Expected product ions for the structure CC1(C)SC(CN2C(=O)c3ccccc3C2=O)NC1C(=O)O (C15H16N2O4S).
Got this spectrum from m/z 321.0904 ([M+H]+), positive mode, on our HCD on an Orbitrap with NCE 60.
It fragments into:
228.0659 6
171.0553 100
162.0548 5
160.0391 7
158.0597 5
128.0525 7
95.0124 9
94.0647 6
87.0259 46
70.0647 15
55.0539 7
53.0383 6
